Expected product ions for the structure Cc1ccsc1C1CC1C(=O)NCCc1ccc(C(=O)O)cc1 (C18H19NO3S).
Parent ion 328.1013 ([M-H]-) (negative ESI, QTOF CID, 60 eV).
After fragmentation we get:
[pic 82.9959 / 21 C4H3S- | pic 91.0556 / 53 C7H7- | pic 97.0125 / 32 C5H5S- | pic 109.0120 / 26 C6H5S- | pic 116.0548 / 20 | pic 122.0187 / 91 C7H6S- | pic 135.0268 / 100 C8H7S- | pic 137.0425 / 52 C8H9S-]
Collision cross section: 184.8
